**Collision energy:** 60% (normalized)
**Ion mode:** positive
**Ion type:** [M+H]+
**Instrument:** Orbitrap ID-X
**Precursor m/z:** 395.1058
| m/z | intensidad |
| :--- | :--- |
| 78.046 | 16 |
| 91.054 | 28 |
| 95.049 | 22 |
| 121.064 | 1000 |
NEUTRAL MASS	394.0987
CANDIDATE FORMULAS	C21H18N2O4S (-0.5 ppm), C9H18F4N8OS2 (+1.0 ppm), C16H19ClN6O2S (+1.7 ppm), C15H20ClF5O4 (+3.8 ppm), C14H20F5O5P (+4.2 ppm); 97 CHNOPSFCl formulas within 5 ppm
FORMULA	C21H18N2O4S
PRECURSOR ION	C21H19N2O4S+
FRAGMENTS	121.064 C8H9O+
SMILES	c12ccccc1C(N(Cc1ccc(OC)cc1)c1ccc(O)cc1)=NS2(=O)=O
